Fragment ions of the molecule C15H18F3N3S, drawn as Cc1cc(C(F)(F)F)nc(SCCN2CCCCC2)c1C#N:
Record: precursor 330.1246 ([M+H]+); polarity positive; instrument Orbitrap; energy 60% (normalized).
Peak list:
major: 112.1118 [C7H14N+] / 183.0915 / 245.0355 [C10H8F3N2S+]. moderate: 56.0493 [C3H6N+] / 69.0696 [C5H9+] / 84.0805 [C5H10N+] / 105.0443 / 185.0520 / 187.0477 [C8H6F3N2+] / 219.0199 [C8H6F3N2S+] / 225.0293 [C10H7F2N2S+]. minor: 55.0540 [C4H7+].
